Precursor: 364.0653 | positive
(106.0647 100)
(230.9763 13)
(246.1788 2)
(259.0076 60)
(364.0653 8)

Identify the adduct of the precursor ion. [M+H]+
Best-fit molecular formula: C16H18BrN3O2
From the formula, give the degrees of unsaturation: 9
Identify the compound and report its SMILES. c1(N(C)CCc2ccccn2)ccc(Br)c(C(=O)OCC)n1
Which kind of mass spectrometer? Orbitrap ID-X
Collision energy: 20% (normalized)
